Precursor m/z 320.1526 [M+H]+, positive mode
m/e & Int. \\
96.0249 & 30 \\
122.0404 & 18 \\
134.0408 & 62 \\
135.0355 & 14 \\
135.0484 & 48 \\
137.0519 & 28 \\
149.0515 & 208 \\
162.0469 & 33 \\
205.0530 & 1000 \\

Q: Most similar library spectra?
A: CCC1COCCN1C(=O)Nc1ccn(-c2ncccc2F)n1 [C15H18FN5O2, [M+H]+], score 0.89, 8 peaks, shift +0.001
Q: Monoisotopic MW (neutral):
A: 319.1445
Q: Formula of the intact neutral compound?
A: C15H18FN5O2
Q: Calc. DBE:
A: 9
Q: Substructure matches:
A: urea; pyridine; pyrazole; aryl fluoride
Q: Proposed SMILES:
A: CC(C)OC1CN(C(=O)Nc2ccn(-c3ncccc3F)n2)C1
Q: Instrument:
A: Bruker timsTOF Pro 2
Q: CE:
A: 40 eV
Q: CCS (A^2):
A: 178.0
